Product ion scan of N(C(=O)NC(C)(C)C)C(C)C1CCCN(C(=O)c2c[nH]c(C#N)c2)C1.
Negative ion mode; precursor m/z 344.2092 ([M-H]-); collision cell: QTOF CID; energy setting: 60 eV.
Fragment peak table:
• 90.0231	537
• 91.0306	280
• 104.0379	51
• 116.0256	33
• 118.0175	560
• 146.0364	505
• 160.0516	563
• 172.0510	50
• 200.0831	806
• 202.0976	87
• 228.1146	535
• 245.1416	1000
